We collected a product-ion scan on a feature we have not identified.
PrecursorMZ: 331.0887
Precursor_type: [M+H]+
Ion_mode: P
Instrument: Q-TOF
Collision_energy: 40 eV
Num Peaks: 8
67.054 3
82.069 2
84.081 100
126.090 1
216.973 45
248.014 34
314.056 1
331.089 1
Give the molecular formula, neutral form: C14H19ClN2O3S
Deduced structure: CN(C(=O)c1cc(S(C)(=O)=O)ccc1Cl)C1CCNCC1
